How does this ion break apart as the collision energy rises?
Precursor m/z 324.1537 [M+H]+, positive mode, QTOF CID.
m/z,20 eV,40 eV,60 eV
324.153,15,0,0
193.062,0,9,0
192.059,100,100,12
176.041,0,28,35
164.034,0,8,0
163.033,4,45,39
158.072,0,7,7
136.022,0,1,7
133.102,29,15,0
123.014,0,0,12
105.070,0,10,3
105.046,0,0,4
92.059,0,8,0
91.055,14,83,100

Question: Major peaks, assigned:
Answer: 192.059 C9H10N3S+, 176.041 C9H8N2S+, 163.033 C8H7N2S+, 133.102 C10H13+
Question: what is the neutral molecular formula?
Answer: C19H21N3S
Question: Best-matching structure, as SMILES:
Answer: CCC(C)(NCc1cnc(-c2cccnc2)s1)c1ccccc1
